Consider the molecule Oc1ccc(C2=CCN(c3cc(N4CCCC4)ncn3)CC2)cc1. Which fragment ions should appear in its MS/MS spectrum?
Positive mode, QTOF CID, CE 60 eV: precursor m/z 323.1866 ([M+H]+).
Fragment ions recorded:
135.067 = 100
177.114 = 83
175.098 = 27
121.077 = 16
79.030 = 9
123.067 = 7
81.045 = 5
108.056 = 3
150.103 = 3
